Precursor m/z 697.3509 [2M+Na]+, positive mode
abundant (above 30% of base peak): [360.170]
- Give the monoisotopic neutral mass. 337.1802
- Molecular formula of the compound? C17H24FN3O3
- Which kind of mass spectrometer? Bruker timsTOF Pro 2
- Which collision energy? 20 eV
- CCS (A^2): 258.4
